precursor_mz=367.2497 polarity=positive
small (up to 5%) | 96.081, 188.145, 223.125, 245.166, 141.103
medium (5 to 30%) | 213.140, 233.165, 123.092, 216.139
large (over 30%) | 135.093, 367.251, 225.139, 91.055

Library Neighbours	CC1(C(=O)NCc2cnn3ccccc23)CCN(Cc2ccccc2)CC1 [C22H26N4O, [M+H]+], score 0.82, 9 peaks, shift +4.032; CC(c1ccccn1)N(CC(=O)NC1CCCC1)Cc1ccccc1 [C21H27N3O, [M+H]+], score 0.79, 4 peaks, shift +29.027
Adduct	[M+H]+
Neutral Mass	366.2420
Formula	C22H30N4O
Smiles	CC1(C(=O)NCc2cnc3n2CCCC3)CCN(Cc2ccccc2)CC1
Instrument	Bruker timsTOF Pro 2
Collision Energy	40 eV
Ccs	190.2
